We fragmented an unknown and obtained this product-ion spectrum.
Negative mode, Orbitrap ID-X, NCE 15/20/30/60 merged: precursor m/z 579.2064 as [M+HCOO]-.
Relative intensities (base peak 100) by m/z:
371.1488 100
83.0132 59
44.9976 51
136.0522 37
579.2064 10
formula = C27H34O11
rdbe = 11
smiles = COc1ccc(CC2C(=O)OCC2Cc2ccc(OC3OC(CO)C(O)C(O)C3O)c(OC)c2)cc1OC
name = Styraxlignolide f
